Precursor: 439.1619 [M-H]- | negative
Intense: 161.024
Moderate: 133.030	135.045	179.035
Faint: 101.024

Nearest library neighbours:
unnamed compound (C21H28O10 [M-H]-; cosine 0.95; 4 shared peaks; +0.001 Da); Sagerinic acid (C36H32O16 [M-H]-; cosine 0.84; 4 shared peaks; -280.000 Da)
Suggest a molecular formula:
C21H28O10
Are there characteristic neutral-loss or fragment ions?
179.035 = caffeate
Likely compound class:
Phenylpropanoids and polyketides > Cinnamic acids and derivatives > Hydroxycinnamic acids and derivatives
Structural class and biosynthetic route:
Shikimates and Phenylpropanoids / Phenylpropanoids (C6-C3)
Can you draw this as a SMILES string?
O=C(C=Cc1ccc(O)c(O)c1)OC1C(OC2CCCCC2O)OC(CO)C(O)C1O
Exam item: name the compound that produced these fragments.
Grandidentoside
Instrument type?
Orbitrap ID-X
Energy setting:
NCE 45%
